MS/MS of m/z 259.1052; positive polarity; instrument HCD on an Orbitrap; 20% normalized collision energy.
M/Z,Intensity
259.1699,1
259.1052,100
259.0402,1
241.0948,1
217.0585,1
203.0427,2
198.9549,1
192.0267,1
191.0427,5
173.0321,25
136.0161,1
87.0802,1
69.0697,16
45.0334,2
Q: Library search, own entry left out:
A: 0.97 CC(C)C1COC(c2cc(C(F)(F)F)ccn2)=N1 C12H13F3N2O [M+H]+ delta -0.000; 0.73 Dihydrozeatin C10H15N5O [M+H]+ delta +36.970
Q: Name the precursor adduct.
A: [M+H]+
Q: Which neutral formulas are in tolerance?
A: C12H13F3N2O (-0.3 ppm), C8H19ClN2O5 (-1.3 ppm), C8H20FN2O2PS (+4.7 ppm); 12 CHNOPSFCl formulas within 5 ppm
Q: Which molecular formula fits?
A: C12H13F3N2O
Q: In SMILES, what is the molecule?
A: CC(C)C1COC(c2ccc(C(F)(F)F)cn2)=N1
